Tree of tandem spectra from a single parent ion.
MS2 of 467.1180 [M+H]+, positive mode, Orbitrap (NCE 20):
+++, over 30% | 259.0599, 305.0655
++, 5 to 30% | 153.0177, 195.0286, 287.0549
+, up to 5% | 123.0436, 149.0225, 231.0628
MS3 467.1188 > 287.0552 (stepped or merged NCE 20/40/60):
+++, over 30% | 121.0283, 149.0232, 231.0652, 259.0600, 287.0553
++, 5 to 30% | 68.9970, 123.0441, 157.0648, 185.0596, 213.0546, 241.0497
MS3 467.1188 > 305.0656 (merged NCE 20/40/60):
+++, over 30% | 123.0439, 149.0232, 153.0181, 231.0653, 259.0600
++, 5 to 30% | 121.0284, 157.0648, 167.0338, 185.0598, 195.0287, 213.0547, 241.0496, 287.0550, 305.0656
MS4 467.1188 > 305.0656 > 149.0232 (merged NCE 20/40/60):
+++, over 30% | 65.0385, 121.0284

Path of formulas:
C21H23O12+ -(C6H12O6)-> C15H11O6+
C21H23O12+ -(C6H10O5)-> C15H13O7+ -(C7H8O4)-> C8H5O3+
formula	C21H22O12
smiles	O=C1c2c(O)cc(OC3OC(CO)C(O)C(O)C3O)cc2OC(c2ccc(O)c(O)c2)C1O
name	Taxifolin 7-glucoside
